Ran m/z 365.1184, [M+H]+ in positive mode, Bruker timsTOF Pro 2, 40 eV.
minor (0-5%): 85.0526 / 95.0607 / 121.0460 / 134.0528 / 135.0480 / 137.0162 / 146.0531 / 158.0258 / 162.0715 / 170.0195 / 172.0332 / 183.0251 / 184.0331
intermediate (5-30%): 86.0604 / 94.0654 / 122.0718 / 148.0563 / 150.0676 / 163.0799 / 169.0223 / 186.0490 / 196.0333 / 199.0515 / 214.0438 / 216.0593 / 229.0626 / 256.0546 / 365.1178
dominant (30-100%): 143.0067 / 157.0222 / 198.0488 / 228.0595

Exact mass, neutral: 364.1102. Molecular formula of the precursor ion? C17H19ClFN4O2+. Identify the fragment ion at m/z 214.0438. C10H10ClFNO+. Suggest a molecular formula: C17H18ClFN4O2. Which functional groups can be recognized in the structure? amide, benzene ring, morpholine, aryl fluoride, aryl chloride. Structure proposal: O=C(Cn1cc(C2CC2)nn1)N1CCOC(c2ccc(F)c(Cl)c2)C1.
